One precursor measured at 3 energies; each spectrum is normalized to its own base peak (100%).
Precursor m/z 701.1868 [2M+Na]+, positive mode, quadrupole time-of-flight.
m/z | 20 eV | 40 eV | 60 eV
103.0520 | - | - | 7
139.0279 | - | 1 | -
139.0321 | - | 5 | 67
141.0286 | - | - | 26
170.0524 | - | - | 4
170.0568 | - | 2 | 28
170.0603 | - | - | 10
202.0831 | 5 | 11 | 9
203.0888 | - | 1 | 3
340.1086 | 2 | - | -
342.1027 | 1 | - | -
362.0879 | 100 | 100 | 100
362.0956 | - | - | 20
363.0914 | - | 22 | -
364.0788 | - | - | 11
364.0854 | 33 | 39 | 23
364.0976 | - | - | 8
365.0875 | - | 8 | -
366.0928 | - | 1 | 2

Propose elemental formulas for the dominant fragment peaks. 362.0879 C15H18ClN3NaO4+, 170.0568 C6H8N3O3+, 139.0321 C8H8Cl+
Deduce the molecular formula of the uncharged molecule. C15H18ClN3O4
Annotated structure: COCc1nn(CC(=O)N(C)C(C)c2ccc(Cl)cc2)c(=O)o1
Chemical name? N-[1-(4-chlorophenyl)ethyl]-2-[5-(methoxymethyl)-2-oxo-2,3-dihydro-1,3,4-oxadiazol-3-yl]-N-methylacetamide
